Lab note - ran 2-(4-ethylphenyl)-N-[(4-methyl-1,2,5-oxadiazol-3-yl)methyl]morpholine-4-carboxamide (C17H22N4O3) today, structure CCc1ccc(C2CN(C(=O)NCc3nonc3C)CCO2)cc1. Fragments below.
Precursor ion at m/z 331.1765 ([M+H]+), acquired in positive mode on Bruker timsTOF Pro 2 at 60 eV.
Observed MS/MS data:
91.0545 : 0.27 "C7H7+";
103.0550 : 0.13 "C8H7+";
105.0704 : 0.20 "C8H9+";
115.0549 : 0.13 "C9H7+";
117.0577 : 0.15;
117.0704 : 0.23 "C9H9+";
118.0661 : 0.23;
119.0733 : 0.23;
119.0860 : 0.22 "C9H11+";
120.0821 : 0.10;
128.0624 : 0.11 "C10H8+";
129.0701 : 0.12 "C10H9+";
130.0663 : 0.65 "C9H8N+";
131.0856 : 0.07 "C10H11+";
132.0816 : 1.00 "C9H10N+";
143.0740 : 0.09 "C10H9N+";
144.0812 : 0.22 "C10H10N+";
147.1046 : 0.17 "C10H13N+";
156.0816 : 0.07 "C11H10N+";
158.0969 : 0.06 "C11H12N+"
Collision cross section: 180.7
